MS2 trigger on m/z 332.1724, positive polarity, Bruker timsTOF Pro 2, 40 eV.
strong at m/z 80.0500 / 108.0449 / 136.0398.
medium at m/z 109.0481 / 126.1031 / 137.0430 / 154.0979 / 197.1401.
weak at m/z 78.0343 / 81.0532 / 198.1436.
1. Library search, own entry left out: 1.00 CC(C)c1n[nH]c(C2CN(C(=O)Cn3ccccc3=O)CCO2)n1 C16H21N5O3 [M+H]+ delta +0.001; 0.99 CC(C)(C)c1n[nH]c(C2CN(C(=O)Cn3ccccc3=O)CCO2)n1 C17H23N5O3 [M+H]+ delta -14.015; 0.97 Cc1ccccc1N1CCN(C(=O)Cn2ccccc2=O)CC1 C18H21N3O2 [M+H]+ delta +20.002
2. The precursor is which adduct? [M+H]+
3. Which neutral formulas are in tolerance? C10H27Cl2N7O (-0.9 ppm), C8H23ClFN9O2 (+1.2 ppm), C16H21N5O3 (+2.1 ppm), C12H26FNO8 (+2.7 ppm); 35 CHNOPSFCl formulas within 10 ppm
4. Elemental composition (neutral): C16H21N5O3
5. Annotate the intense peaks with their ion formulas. 136.0398 C7H6NO2+, 108.0449 C6H6NO+, 80.0500 C5H6N+
6. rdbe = 9
7. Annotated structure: C(C)Cc1n[nH]c(C2CN(C(=O)Cn3ccccc3=O)CCO2)n1
8. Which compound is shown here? 1-{2-oxo-2-[2-(3-propyl-1H-1,2,4-triazol-5-yl)morpholin-4-yl]ethyl}-1,2-dihydropyridin-2-one
